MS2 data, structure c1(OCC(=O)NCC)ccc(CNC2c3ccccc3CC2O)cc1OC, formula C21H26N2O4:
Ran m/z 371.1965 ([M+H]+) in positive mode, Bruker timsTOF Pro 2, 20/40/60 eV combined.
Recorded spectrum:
• 222.1131;999 C12H16NO3+
• 86.0602;319 C4H8NO+
• 137.0601;139 C8H9O2+
